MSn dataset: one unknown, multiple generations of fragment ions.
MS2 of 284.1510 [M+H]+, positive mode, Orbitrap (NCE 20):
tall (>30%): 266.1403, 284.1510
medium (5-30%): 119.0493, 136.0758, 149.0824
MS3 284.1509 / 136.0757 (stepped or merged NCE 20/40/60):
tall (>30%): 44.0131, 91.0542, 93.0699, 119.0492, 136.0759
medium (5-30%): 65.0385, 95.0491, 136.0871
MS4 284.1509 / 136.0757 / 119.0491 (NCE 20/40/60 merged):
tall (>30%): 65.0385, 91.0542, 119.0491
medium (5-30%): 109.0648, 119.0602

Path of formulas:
C15H18N5O+, minus C7H8N4 gives C8H10NO+, minus H3N gives C8H7O+
Question: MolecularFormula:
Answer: C15H17N5O
Question: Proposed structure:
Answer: CCc1nn(C)c2n[nH]c(NC(=O)c3ccc(C)cc3)c12
